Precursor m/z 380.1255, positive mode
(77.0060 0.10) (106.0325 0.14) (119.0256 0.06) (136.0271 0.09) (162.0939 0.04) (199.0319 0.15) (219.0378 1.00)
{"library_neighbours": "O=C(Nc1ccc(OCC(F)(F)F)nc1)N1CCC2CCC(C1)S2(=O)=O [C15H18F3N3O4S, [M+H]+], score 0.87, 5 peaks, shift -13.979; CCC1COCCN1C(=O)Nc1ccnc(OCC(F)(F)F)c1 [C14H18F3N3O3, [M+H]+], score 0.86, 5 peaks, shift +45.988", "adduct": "[M+H]+", "candidate_formulas": "C15H20F3N3O3S (+1.3 ppm), C12H22ClN7O3S (-2.9 ppm), C17H21N3O5S (-5.2 ppm); 125 CHNOPSFCl formulas within 10 ppm", "formula": "C15H20F3N3O3S", "fragments": "219.0378 C8H6F3N2O2+, 199.0319 C8H5F2N2O2+, 106.0325 C3H8NOS+", "smiles": "CC1(C)CCN(C(=O)Nc2ccc(OCC(F)(F)F)nc2)CCS1=O", "name": "7,7-dimethyl-1-oxo-N-[6-(2,2,2-trifluoroethoxy)pyridin-3-yl]-1lambda4,4-thiazepane-4-carboxamide", "instrument": "Bruker timsTOF Pro 2", "collision_energy": "40 eV", "ccs": "186.4"}
